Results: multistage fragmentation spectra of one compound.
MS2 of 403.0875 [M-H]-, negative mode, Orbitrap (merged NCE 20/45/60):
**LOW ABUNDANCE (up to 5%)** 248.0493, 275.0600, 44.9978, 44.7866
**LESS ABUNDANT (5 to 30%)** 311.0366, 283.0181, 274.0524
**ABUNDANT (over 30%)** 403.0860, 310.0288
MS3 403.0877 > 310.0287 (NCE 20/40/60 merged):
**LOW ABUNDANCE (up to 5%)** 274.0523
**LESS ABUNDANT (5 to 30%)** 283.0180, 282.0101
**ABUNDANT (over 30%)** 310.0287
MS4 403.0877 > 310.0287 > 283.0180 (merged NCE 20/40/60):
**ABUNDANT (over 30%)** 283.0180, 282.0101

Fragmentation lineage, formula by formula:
C21H13ClFN6- -(C6H7N)-> C15H6ClFN5- -(CHN)-> C14H5ClFN4-
Q: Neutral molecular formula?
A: C21H14ClFN6
Q: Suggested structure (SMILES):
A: N#Cc1cnc2cnc(NCc3cccnc3)cc2c1Nc1ccc(F)c(Cl)c1
Q: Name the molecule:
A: Tpl2 Kinase Inhibitor
